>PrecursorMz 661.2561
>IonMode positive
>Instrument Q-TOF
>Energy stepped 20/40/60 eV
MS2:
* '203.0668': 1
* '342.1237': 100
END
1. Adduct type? [2M+Na]+
2. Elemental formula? C16H18FN3O3
